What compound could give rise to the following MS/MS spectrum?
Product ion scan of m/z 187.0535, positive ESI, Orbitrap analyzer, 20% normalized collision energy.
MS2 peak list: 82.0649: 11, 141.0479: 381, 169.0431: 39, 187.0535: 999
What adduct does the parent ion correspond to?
[M+H]+
Give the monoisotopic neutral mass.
186.0463
The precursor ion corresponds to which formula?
C7H11N2O2S+
Assign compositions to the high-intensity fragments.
169.0431 C7H9N2OS+; 141.0479 C6H9N2S+
Fragment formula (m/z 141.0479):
C6H9N2S+
What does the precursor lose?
H2O (water) to 169.0431; CH2O2 (formic acid (or H2O + CO)) to 141.0479
Candidate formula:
C7H10N2O2S
Total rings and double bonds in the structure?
4
Functional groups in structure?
carboxylic acid; thiazole
What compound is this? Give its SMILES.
CC(C)c1sc(N)nc1C(=O)O
